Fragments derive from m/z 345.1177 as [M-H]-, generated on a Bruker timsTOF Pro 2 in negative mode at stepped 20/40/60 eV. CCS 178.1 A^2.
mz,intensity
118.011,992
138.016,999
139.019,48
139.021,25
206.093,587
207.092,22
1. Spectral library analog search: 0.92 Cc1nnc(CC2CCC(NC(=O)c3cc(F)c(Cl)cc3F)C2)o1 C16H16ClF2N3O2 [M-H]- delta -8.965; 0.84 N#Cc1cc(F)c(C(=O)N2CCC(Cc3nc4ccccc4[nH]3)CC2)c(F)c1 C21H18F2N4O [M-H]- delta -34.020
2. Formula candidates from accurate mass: C11H24ClFN4O3S (+2.3 ppm), C17H16F2N4O2 (+2.4 ppm), C16H24ClFN2OS (-9.3 ppm); 78 CHNOPSFCl formulas within 10 ppm
3. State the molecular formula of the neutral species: C17H16F2N4O2
4. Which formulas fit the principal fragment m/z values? 206.093 C10H12N3O2-; 138.016 C7H2F2N-
5. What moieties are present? amide; nitrile; benzene ring; pyrazole; aryl fluoride
6. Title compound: 4-cyano-2,6-difluoro-N-{[(2R,3S)-2-(1H-pyrazol-5-yl)oxan-3-yl]methyl}benzamide
7. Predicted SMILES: N#Cc1cc(F)c(C(=O)NCC2CCCOC2c2ccn[nH]2)c(F)c1
